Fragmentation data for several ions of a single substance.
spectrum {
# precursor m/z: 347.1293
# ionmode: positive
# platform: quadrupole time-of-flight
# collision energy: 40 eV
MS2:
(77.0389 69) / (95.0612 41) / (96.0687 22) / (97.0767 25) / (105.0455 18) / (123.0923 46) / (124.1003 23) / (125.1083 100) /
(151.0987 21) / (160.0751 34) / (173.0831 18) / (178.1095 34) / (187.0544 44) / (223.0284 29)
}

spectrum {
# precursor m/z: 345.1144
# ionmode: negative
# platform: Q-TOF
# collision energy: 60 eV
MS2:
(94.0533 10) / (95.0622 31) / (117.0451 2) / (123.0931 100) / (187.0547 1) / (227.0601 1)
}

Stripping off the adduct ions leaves 346.1220 from 347.1293 as [M+H]+, 346.1217 from 345.1144 as [M-H]-.
1. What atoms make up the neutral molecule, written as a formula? C15H18N6O2S
2. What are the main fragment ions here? from the [M-H]- precursor, 123.0931 C7H11N2-, 95.0622 C5H7N2-, 94.0533 C5H6N2-
3. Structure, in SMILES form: n1cn(-c2ccccc2)nc1NS(=O)(=O)c1c(C)nn(CC)c1C
